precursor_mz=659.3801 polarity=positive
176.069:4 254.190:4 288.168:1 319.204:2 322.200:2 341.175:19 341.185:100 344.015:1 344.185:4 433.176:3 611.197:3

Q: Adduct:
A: [2M+Na]+
Q: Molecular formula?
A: C18H26N2O3
Q: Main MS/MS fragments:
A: 341.185 C18H26N2NaO3+; 176.069 C8H11NNaO2+
Q: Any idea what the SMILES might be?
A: C1CCC(COC)CN(C(=O)c2ccc(CNC(C)=O)cc2)C1
Q: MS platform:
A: Bruker timsTOF Pro 2
Q: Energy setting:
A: stepped 20/40/60 eV
Q: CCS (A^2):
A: 247.4
